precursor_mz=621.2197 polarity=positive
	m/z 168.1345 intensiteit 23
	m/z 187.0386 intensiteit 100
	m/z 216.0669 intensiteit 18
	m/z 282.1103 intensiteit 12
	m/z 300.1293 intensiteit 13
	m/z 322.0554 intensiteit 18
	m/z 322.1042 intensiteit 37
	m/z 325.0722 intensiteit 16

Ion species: [2M+Na]+. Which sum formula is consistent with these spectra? C17H17NO4. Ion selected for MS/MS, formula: C34H34N2NaO8+. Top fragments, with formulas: 322.1042 C17H17NNaO4+; 282.1103 C15H17NNaO3+; 216.0669 C12H10NO3+; 187.0386 C11H7O3+. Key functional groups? amide; alcohol; benzene ring; pyrrolidine; furan. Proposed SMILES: O=C(c1ccc(Oc2ccccc2)o1)N1CC(O)C2(CC2)C1. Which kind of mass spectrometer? Bruker timsTOF Pro 2. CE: 60 eV. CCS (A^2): 242.2.
